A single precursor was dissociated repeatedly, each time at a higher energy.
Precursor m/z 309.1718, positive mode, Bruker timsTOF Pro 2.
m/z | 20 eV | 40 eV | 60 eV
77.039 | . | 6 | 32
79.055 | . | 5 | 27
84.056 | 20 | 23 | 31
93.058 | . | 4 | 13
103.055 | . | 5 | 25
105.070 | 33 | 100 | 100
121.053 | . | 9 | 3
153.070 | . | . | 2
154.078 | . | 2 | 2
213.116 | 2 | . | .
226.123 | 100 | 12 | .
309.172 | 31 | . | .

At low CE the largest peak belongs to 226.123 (C15H16NO+); by high CE, 105.070 (C8H9+) is largest.
In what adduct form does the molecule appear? [M+H]+
Which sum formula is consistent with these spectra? C18H20N4O
Propose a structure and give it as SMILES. Cc1cccc(COc2cccc(NCc3ncnn3C)c2)c1
